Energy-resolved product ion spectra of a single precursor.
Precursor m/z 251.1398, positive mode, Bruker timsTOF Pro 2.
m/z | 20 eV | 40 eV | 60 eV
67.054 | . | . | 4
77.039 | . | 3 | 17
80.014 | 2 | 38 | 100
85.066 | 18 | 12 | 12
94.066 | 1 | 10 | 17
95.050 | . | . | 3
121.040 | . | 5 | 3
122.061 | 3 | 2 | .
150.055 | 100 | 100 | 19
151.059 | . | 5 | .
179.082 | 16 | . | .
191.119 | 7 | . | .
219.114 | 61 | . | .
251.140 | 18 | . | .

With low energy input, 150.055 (C8H8NO2+) is the prominent product ion; with high energy input, 80.014 (C4H2NO+) is.
{"adduct": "[M+H]+", "fragments": "219.114 C12H15N2O2+, 179.082 C9H11N2O2+, 150.055 C8H8NO2+, 94.066 C6H8N+, 85.066 C5H9O+, 80.014 C4H2NO+", "formula": "C13H18N2O3", "smiles": "COCC1CCN1C(=O)c1onc2c1CCCC2"}
